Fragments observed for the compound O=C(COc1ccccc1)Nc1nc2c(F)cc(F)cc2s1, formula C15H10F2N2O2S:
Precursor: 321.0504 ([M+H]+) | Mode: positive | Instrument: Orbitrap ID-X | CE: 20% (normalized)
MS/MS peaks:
[mz 107.0491 intens 15 C7H7O+, mz 187.0137 intens 20 C7H5F2N2S+, mz 199.0137 intens 98 C8H5F2N2S+, mz 227.0088 intens 52 C9H5F2N2OS+, mz 321.0508 intens 100 C15H11F2N2O2S+]
